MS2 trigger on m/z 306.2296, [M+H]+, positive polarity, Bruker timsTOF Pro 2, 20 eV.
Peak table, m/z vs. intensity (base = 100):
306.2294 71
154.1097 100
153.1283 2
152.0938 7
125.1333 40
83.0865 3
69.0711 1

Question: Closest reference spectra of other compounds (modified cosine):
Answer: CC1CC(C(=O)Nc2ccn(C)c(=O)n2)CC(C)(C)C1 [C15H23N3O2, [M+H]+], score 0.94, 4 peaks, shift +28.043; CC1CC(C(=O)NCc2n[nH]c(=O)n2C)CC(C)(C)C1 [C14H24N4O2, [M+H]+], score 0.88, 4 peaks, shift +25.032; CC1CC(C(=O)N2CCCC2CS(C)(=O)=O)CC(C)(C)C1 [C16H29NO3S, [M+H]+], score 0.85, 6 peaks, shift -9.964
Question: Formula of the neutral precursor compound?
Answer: C16H27N5O
Question: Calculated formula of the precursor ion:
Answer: C16H28N5O+
Question: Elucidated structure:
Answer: CC1(C)CC(C)CC(C(=O)N2CCN(c3nc[nH]n3)CC2)C1
